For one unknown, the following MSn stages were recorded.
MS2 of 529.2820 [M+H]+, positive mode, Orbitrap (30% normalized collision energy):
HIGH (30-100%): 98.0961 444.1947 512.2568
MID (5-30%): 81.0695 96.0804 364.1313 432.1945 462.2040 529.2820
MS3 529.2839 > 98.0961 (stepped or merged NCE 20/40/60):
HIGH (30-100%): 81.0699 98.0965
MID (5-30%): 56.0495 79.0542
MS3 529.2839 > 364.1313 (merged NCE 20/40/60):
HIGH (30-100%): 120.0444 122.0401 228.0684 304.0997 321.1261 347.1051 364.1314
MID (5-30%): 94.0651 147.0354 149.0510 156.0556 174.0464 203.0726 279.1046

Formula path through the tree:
C29H34FN8O+ -(C23H22FN7O)-> C6H12N+
{"formula": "C29H33FN8O", "smiles": "n1c(NC2CCC(N)CC2)nc(Nc2ccc(C(=O)N3CCCCC3)cc2)c2ncn(-c3cccc(F)c3)c12", "name": "Purfalcamine"}
